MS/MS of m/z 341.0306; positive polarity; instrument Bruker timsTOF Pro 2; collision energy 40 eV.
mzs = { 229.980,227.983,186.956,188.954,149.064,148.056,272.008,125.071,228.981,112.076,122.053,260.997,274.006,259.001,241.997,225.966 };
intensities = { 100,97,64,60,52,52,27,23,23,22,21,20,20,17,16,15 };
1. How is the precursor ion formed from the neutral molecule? [M+H]+
2. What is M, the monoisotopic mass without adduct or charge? 340.0223
3. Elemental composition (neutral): C14H14BrFN2O2
4. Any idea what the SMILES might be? o1ccc(CN2CCOC(c3ccc(F)c(Br)c3)C2)n1
5. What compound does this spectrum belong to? 2-(3-bromo-4-fluorophenyl)-4-[(1,2-oxazol-3-yl)methyl]morpholine
